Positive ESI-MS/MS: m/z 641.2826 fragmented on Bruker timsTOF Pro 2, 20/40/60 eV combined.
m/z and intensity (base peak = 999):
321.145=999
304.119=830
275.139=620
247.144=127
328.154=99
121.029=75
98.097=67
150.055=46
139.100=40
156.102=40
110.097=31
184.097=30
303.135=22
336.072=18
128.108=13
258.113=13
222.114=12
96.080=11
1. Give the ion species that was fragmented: [2M+H]+
2. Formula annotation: C16H20N2O5
3. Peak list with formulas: 321.145 C16H21N2O5+; 304.119 C16H18NO5+; 275.139 C15H19N2O3+; 247.144 C14H19N2O2+; 121.029 C7H5O2+
4. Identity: 1-[2-(4-carbamoylphenoxy)acetyl]-3-methylpiperidine-2-carboxylic acid
5. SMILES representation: CC1CCCN(C(=O)COc2ccc(C(N)=O)cc2)C1C(=O)O
